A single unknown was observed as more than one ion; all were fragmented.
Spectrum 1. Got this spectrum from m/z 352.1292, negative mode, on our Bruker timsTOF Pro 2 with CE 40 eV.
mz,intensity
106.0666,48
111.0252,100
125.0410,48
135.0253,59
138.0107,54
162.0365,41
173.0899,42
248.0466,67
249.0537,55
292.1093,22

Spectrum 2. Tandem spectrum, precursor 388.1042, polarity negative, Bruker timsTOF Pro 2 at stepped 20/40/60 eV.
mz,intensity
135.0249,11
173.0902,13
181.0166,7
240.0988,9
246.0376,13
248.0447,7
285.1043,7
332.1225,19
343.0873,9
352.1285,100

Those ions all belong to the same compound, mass 353.1365 from 352.1292 as [M-H]-, 353.1348 from 388.1042 as [M+Cl]-.
What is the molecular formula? C17H18F3N3O2. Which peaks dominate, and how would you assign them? from the [M+Cl]- precursor, 352.1285 C17H17F3N3O2-; 332.1225 C17H16F2N3O2-; 285.1043 C16H14FN2O2-; 248.0447 C12H5F3N3-; 135.0249 C8H4FO-. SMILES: C1(NC(=O)c2cnn(CC(C)C)c2C(F)F)COc2cccc(F)c21. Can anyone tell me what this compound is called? 5-(difluoromethyl)-N-(4-fluoro-2,3-dihydro-1-benzofuran-3-yl)-1-(2-methylpropyl)-1H-pyrazole-4-carboxamide.
